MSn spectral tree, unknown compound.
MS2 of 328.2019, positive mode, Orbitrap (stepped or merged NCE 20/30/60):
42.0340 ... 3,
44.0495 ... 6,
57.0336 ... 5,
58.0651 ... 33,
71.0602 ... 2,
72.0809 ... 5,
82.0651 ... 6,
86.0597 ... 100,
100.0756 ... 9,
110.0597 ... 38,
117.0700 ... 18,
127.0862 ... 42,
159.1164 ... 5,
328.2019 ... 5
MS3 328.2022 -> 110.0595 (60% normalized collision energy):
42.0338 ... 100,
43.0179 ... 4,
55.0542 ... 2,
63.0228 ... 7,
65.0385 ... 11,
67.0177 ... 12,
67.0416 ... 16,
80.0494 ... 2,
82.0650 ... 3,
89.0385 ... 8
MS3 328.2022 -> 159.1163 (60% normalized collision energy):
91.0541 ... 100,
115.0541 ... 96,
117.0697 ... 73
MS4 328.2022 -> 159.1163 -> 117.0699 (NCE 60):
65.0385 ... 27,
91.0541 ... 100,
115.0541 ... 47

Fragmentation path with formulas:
C19H26N3O2+ -(C13H18N2O)-> C6H8NO+
C19H26N3O2+ -(C7H11N3O2)-> C12H15+ -(C3H6)-> C9H9+
adduct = [M+H]+
formula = C19H25N3O2
smiles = CCc1onc(C)c1NC(=O)NCC1CCc2ccccc2CC1
